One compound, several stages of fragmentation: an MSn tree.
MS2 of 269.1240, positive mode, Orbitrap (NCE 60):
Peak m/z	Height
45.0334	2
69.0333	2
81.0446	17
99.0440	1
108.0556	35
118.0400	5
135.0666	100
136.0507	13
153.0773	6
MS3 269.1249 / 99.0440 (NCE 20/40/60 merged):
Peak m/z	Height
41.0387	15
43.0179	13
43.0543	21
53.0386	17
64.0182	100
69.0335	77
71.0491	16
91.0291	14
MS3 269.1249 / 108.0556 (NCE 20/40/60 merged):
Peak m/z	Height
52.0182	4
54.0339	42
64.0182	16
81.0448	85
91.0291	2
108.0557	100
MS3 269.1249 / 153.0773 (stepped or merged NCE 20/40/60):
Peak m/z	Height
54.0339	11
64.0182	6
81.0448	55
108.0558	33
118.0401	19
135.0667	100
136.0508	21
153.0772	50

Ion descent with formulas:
C11H17N4O4+, minus C6H10N4O2 gives C5H7O2+
C11H17N4O4+, minus C6H11NO4 gives C5H6N3+
C11H17N4O4+, minus C5H8O3 gives C6H9N4O+
What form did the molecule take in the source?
[M+H]+
Give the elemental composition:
C11H16N4O4
SMILES:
OCC1OC(n2cnc3c2NC=NCC3O)CC1O
Compound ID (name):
pentostatin
Genus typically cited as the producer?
Streptomyces
